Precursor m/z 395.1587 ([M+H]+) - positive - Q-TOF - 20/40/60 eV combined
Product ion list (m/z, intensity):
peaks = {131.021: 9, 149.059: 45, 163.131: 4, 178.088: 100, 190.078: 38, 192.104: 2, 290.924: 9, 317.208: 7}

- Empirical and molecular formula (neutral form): C20H21F3N2O3
- What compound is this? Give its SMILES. O(CC)c1ccccc1C(=O)NCC(=O)N(C)Cc1ccc(C(F)(F)F)cc1
